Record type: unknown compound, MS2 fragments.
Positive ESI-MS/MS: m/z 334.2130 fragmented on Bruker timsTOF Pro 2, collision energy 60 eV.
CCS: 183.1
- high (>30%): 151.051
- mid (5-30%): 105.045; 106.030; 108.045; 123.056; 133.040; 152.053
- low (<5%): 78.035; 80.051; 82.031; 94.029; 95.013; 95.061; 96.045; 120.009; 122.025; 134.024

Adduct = [M+H]+
Formula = C18H27N3O3
Groups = amide; alcohol; pyrrolidine
Smiles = C1CCCC(C2CCCN2C(=O)c2cc(C(N)=O)cn2C)C1(C)O
Name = 5-[2-(2-hydroxy-2-methylcyclohexyl)pyrrolidine-1-carbonyl]-1-methyl-1H-pyrrole-3-carboxamide
